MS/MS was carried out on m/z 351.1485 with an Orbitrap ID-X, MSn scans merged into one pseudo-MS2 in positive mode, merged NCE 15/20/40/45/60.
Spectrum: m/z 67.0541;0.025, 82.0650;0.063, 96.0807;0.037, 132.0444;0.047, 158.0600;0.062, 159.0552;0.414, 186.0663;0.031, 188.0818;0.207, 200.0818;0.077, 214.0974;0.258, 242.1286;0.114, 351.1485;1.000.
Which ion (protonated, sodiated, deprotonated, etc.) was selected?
[M+H]+
Neutral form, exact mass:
350.1413
State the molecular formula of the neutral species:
C16H22N4O3S
Annotated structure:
CN(C1CCCN(c2nc3ccccc3c(=O)n2C)C1)S(C)(=O)=O
